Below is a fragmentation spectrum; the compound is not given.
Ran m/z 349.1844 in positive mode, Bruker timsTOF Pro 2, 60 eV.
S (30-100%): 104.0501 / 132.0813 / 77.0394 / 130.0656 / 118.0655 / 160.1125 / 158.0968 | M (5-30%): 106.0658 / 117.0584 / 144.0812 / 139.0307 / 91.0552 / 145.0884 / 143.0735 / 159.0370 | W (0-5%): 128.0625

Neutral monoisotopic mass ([M+H]+): 349.1844 - 1.0073 = 348.1771 Da
Elemental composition C18H22F2N4O (+2.7 ppm, RDBE 9), picked from 42 formulas within 10 ppm.
Key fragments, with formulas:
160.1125 C11H14N+, loss of C7H9F2N3O
158.0968 C11H12N+, loss of C7H11F2N3O
144.0812 C10H10N+, loss of C8H13F2N3O
139.0307 C6H4FN2O+, loss of C12H19FN2
132.0813 C9H10N+, loss of C9H13F2N3O
130.0656 C9H8N+, loss of C9H15F2N3O
118.0655 C8H8N+, loss of C10H15F2N3O
The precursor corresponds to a C18H22F2N4O species with structure CN(C(=O)c1ccnn1CC(F)F)C1CCCN(c2ccccc2)C1.
